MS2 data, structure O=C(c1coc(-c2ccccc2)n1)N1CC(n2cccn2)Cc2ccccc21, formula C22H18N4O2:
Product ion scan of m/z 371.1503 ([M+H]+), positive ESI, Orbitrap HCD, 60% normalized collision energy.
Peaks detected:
105.033 (10.0)
116.049 (100.0)
117.057 (10.9)
130.065 (17.0)
132.081 (37.9)
144.044 (5.3)
162.055 (28.2)
190.050 (34.6)
